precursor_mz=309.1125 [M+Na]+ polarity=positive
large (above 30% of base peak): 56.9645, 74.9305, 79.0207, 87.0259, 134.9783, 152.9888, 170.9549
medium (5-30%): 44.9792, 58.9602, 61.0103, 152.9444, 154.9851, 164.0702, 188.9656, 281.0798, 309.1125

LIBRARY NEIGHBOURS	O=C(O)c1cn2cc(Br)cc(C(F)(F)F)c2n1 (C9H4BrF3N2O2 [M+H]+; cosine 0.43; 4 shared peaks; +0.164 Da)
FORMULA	C15H15FN4O
PRECURSOR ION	C15H15FN4NaO+
RDBE	10
SMILES	O=C(Nc1ccn(-c2ncccc2F)n1)C1CC12CCC2
INSTRUMENT	Orbitrap ID-X
COLLISION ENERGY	45% (normalized)
